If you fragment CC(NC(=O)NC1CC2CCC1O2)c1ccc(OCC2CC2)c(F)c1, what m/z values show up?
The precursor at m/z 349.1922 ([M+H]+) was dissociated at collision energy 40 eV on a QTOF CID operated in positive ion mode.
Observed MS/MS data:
79.055 89 C6H7+
91.055 56
96.081 41 C6H10N+
97.065 96 C6H9O+
109.045 45 C7H6F+
111.061 39 C7H8F+
114.092 307 C6H12NO+
119.049 24 C8H7O+
139.056 999 C8H8FO+
193.103 20 C12H14FO+
Ion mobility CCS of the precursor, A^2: 188.2
